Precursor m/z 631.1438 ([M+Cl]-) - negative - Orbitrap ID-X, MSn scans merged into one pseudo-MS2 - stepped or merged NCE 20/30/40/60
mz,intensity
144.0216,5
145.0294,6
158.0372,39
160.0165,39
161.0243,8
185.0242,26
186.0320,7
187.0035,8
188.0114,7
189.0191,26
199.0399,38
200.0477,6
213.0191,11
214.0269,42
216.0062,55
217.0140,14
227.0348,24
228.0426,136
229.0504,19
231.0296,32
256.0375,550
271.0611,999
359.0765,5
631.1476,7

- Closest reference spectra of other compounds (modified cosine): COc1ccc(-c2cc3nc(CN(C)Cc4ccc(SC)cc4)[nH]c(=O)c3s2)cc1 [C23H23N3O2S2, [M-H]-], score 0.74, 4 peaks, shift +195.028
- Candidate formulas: C27H32O15 (+0.5 ppm), C30H39ClFO3PS2 (-1.1 ppm), C23H28N6O13 (+5.0 ppm); 433 CHNOPSFCl formulas within 5 ppm
- Molecular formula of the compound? C27H32O15
- What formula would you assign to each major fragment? 271.0611 C15H11O5-; 256.0375 C14H8O5-; 228.0426 C13H8O4-
- State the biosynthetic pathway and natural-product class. Polyketides / Xanthones / Methyl xanthones
- Can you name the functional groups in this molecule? phenol; alcohol; methoxy; glycoside; benzene ring
- Output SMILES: c1(C)cc(=O)c2c(O)cc3cc(OC)cc(OC4OC(COC5OC(CO)C(O)C(O)C5O)C(O)C(O)C4O)c3c2o1
- Name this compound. Isorubrofusarin-6-O-|A-gentiobioside
